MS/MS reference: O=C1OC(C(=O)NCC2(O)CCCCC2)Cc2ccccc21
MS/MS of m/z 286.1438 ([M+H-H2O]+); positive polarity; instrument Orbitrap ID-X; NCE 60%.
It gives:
55.054 (22, C4H7+), 65.038 (2, C5H5+), 67.054 (69, C5H7+), 91.054 (28, C7H7+), 93.070 (13, C7H9+), 95.049 (2, C6H7O+), 95.085 (78, C7H11+), 103.054 (10, C8H7+), 109.064 (8, C7H9O+), 119.049 (100, C8H7O+), 131.049 (25, C9H7O+), 133.028 (5, C8H5O2+), 147.044 (17, C9H7O2+)
